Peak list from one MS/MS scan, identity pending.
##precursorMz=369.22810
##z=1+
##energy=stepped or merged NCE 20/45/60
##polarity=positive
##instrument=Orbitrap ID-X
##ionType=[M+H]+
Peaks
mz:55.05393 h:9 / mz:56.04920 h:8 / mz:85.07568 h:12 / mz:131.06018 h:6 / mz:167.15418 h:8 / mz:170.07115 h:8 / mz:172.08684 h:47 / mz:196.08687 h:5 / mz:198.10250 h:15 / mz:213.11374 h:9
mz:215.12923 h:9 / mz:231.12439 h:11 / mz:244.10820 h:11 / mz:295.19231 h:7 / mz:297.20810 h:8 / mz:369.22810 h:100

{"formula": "C21H28N4O2", "smiles": "CCOC(=O)c1nc(N2CCN(C3CCCCC3)CC2)c2ccccc2n1"}
